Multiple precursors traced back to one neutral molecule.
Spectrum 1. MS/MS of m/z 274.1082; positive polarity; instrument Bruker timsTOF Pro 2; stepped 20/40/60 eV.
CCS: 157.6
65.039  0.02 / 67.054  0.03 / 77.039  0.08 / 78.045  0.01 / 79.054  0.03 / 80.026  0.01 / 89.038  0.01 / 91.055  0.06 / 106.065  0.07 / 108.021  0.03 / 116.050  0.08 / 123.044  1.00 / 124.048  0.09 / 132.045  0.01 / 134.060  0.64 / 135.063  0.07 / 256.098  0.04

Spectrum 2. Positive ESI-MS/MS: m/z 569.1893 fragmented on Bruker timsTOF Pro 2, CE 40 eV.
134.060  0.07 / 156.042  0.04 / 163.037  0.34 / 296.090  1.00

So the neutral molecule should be 273.1009 from 274.1082 as [M+H]+, 273.1000 from 569.1893 as [2M+Na]+.
FORMULA: C15H15NO4
FRAGMENTS: from the [M+H]+ precursor, 134.060 C8H8NO+, 123.044 C7H7O2+, 116.050 C8H6N+, 106.065 C7H8N+, 77.039 C6H5+
SMILES: c1(C(=O)O)ccccc1N(C)C(=O)c1ccc(CC)o1
